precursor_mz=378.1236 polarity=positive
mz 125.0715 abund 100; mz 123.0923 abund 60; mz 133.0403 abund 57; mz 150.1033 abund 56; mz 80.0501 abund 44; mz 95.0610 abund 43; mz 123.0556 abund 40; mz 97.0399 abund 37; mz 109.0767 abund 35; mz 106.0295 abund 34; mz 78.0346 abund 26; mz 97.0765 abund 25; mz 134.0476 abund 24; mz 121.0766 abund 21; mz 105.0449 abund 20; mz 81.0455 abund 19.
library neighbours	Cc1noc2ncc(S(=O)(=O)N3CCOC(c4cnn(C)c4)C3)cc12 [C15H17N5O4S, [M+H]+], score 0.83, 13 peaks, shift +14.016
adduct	[M+H]+
candidate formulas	C16H19N5O4S (+1.5 ppm), C10H19ClF3N7O3 (-7.1 ppm), C12H23Cl2F2N5O2 (-8.9 ppm), C19H13F2N7 (-9.9 ppm); 116 CHNOPSFCl formulas within 10 ppm
formula	C16H19N5O4S
fragments	150.1033 C8H12N3+; 133.0403 C7H5N2O+; 125.0715 C6H9N2O+; 123.0923 C7H11N2+; 123.0556 C6H7N2O+; 97.0399 C4H5N2O+; 95.0610 C5H7N2+; 80.0501 C5H6N+
smiles	CCn1cc(C2CN(S(=O)(=O)c3cnc4onc(C)c4c3)CCO2)cn1
instrument	Bruker timsTOF Pro 2
collision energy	60 eV
ccs	190.4
